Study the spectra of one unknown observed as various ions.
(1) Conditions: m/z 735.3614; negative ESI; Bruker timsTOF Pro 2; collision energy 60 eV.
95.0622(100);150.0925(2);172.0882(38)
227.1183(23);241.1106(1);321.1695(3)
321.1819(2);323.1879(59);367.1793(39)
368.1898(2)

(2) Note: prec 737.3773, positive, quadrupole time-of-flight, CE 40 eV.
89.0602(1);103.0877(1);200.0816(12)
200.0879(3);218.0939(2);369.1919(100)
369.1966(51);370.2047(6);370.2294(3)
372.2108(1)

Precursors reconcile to 368.1843 from 735.3614 as [2M-H]-, 368.1850 from 737.3773 as [2M+H]+.
formula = C20H24N4O3
fragments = from the [2M-H]- precursor, 367.1793 C20H23N4O3-, 323.1879 C19H23N4O-, 227.1183 C14H15N2O-, 172.0882 C10H10N3-, 95.0622 C5H7N2-
smiles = Cc1cc(C)n(-c2ccc(C(=O)N3C(C(=O)O)CC4CCCCC43)cn2)n1
name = 1-[6-(3,5-dimethyl-1H-pyrazol-1-yl)pyridine-3-carbonyl]-octahydro-1H-indole-2-carboxylic acid
